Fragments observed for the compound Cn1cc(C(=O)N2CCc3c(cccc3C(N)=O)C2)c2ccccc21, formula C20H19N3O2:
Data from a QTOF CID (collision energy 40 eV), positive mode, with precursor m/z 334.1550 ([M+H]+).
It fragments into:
>30%: m/z 117.071 [C9H9+] / 158.061 [C10H8NO+]
5-30%: m/z 115.055 [C9H7+] / 130.066 [C9H8N+] / 143.050 [C10H7O+] / 160.076 [C10H10NO+] / 203.083 [C11H11N2O2+]
<5%: m/z 103.055 [C8H7+] / 132.082 [C9H10N+] / 142.066 [C10H8N+] / 161.068 / 186.055 [C11H8NO2+] / 231.104 / 232.112 / 274.123 [C19H16NO+]
